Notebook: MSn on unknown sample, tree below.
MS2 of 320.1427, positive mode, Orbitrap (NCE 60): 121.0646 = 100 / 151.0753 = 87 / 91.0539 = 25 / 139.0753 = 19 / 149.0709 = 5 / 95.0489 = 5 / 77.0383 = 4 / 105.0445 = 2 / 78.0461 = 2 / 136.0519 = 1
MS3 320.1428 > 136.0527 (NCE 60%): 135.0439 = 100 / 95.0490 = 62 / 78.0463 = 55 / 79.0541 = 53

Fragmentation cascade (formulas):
C16H22N3O2S+ -(C8H14N3S)-> C8H8O2+
{"adduct": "[M+H]+", "formula": "C16H21N3O2S", "smiles": "COc1ccc(CNCCCSc2ncccn2)c(OC)c1"}
